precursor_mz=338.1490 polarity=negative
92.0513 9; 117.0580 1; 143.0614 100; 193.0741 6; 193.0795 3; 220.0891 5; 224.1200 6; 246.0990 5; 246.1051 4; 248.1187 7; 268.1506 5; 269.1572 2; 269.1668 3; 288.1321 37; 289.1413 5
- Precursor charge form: [M-H]-
- Write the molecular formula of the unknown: C17H20F3N3O
- Formula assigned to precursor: C17H19F3N3O-
- Top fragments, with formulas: 288.1321 C16H16F2N3-, 143.0614 C9H7N2-
- SMILES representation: FC(F)(F)CN1CCC(CNc2nc3ccccc3cc2CO)C1
- Assigned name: [2-({[1-(2,2,2-trifluoroethyl)pyrrolidin-3-yl]methyl}amino)quinolin-3-yl]methanol
- Instrument: Bruker timsTOF Pro 2
- CE: 40 eV
- CCS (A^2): 178.5
